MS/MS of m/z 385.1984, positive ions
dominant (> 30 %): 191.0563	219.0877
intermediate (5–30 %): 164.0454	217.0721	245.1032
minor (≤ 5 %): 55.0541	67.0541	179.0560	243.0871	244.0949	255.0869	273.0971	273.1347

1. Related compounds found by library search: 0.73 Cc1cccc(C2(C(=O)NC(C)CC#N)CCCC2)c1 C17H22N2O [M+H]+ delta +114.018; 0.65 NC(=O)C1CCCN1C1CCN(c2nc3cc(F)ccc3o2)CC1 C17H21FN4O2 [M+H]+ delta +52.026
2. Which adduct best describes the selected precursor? [M+H]+
3. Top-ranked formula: C19H24N6O3
4. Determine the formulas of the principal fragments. 245.1032 C12H13N4O2+; 219.0877 C10H11N4O2+; 217.0721 C10H9N4O2+; 191.0563 C8H7N4O2+; 164.0454 C7H6N3O2+
5. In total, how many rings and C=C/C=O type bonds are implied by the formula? 11
6. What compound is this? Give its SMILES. CCn1c(N2CCC(c3nc(C(C)C)no3)CC2)nc2cc(C(=O)O)cnc21
7. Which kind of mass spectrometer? Orbitrap ID-X
8. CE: NCE 60
